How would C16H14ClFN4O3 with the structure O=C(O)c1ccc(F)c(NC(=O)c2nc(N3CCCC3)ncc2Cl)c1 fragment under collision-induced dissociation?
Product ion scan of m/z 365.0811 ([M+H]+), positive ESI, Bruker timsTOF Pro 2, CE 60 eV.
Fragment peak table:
85.9801 (16), 100.9909 (4), 110.0404 (3, C6H5FN+), 112.9906 (34, C4H2ClN2+), 128.0017 (12), 140.0014 (100, C5H3ClN3+), 153.0218 (5, C7H6ClN2+), 182.0484 (16, C8H9ClN3+)
Ion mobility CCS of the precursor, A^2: 184.7
